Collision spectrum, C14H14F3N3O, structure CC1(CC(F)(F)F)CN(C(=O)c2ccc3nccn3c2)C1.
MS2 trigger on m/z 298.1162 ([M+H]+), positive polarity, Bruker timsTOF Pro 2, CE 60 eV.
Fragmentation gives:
|M/Z|Rel. Int.|
|---:|---:|
|78.034|0.12|
|91.029|0.02|
|92.037|0.04|
|92.049|0.04|
|106.053|0.03|
|117.045|0.73|
|118.053|1.00|
|119.061|0.41|
|145.041|0.02|
|146.072|0.24|
|147.056|0.20|
|156.057|0.03|
|173.059|0.03|
|174.067|0.11|
